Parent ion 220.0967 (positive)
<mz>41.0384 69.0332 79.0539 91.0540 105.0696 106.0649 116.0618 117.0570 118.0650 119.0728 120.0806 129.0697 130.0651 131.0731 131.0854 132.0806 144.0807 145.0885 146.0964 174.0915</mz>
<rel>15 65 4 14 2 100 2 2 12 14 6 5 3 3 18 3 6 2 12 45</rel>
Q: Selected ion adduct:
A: [M+H]+
Q: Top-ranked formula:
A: C12H13NO3
Q: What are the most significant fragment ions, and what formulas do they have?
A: 174.0915 C11H12NO+, 131.0854 C10H11+, 119.0728 C8H9N+, 118.0650 C8H8N+, 106.0649 C7H8N+, 91.0540 C7H7+, 69.0332 C4H5O+, 41.0384 C3H5+
Q: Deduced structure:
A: O=C(O)Cc1ccc(N2CCCC2=O)cc1
Q: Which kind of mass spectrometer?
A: Orbitrap ID-X
Q: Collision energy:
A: NCE 60%
